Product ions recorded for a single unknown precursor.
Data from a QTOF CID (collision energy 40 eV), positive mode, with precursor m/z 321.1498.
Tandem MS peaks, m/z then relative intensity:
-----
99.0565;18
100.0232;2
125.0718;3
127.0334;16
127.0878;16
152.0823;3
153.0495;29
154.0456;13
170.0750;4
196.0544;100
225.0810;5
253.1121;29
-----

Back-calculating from [M+H]+, 321.1498 - 1.0073 yields a neutral mass of 320.1425 Da.
Of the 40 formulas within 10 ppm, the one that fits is C14H20N6OS (+1.9 ppm, RDBE 8).
Sub-formulas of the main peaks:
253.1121 C11H17N4OS+, loss of C3H4N2
225.0810 C9H13N4OS+, loss of C5H8N2
196.0544 C8H10N3OS+, loss of C6H11N3
170.0750 C7H12N3S+, loss of C7H9N3O
153.0495 C7H9N2S+, loss of C7H12N4O
127.0878 C6H11N2O+, loss of C8H10N4S
127.0334 C5H7N2S+, loss of C9H14N4O
125.0718 C6H9N2O+, loss of C8H12N4S
99.0565 C4H7N2O+, loss of C10H14N4S
Fragment-to-structure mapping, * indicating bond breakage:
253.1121 *CCCNC(=O)N1CCN(c2nccs2)CC1
225.0810 *CNC(=O)N1CCN(c2nccs2)CC1
196.0544 *C(=O)N1CCN(c2nccs2)CC1
170.0750 *N1CCN(c2nccs2)CC1
We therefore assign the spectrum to O=C(NCCCn1ccnc1)N1CCN(c2nccs2)CC1, a compound of formula C14H20N6OS.
